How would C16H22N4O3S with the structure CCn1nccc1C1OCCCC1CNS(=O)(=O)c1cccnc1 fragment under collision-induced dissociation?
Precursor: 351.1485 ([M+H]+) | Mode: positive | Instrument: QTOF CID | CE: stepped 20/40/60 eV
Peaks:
78.0349  25 | 81.0462  5 | 107.0614  2 | 109.0769  6 | 121.0766  3 | 135.0926  8 | 141.9965  15 | 163.1242  3 | 171.0232  20 | 181.1345  87 | 193.1346  13 | 255.0802  3 | 351.1492  100
Collision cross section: 178.2
